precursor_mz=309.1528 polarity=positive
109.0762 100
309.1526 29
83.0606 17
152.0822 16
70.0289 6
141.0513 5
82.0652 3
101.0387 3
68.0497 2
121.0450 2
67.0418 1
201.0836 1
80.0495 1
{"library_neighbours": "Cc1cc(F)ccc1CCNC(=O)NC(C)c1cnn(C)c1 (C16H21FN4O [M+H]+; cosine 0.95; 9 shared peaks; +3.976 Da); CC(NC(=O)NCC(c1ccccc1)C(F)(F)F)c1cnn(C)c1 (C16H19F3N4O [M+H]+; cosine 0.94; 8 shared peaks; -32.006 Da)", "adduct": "[M+H]+", "formula": "C15H18F2N4O", "precursor_ion": "C15H19F2N4O+", "fragments": "152.0822 C7H10N3O+; 141.0513 C8H7F2+; 109.0762 C6H9N2+; 83.0606 C4H7N2+; 70.0289 C3H4NO+", "rdbe": "8", "groups": "urea; benzene ring; pyrazole; aryl fluoride", "smiles": "CC(NC(=O)NC(C)c1ccc(F)cc1F)c1cnn(C)c1", "name": "1-[1-(2,4-difluorophenyl)ethyl]-3-[1-(1-methyl-1H-pyrazol-4-yl)ethyl]urea", "instrument": "Bruker timsTOF Pro 2", "collision_energy": "20/40/60 eV combined", "ccs": "173.6"}
